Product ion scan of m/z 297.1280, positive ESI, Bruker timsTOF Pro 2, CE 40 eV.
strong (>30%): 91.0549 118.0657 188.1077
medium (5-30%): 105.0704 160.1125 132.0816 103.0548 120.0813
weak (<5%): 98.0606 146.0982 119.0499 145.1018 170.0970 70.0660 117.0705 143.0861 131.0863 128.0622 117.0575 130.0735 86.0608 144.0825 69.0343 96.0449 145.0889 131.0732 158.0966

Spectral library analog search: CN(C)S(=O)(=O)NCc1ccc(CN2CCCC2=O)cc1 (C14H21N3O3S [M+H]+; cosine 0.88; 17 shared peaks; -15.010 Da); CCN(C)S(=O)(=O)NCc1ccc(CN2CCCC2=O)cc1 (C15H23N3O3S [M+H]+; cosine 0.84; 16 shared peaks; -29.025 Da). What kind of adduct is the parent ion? [M+H]+. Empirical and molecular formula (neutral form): C14H20N2O3S. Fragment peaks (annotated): 188.1077 C12H14NO+; 160.1125 C11H14N+; 132.0816 C9H10N+; 120.0813 C8H10N+; 118.0657 C8H8N+; 105.0704 C8H9+; 103.0548 C8H7+; 91.0549 C7H7+. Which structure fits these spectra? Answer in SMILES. CCS(=O)(=O)NCc1ccc(CN2CCCC2=O)cc1.
